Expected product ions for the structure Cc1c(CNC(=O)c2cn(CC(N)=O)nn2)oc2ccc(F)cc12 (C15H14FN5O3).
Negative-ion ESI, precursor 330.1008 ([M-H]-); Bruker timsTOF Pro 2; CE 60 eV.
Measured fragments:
| mz | rel. int. | label |
| ---: | ---: | ---: |
| 151.059 | 1000 |  |
| 111.024 | 535 | C9H3- |
| 207.033 | 481 |  |
| 115.019 | 453 | C8H3O- |
| 108.047 | 286 |  |
| 97.040 | 224 |  |
| 176.052 | 224 | C10H7FNO- |
| 101.040 | 218 | C8H5- |
CCS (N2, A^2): 188.9
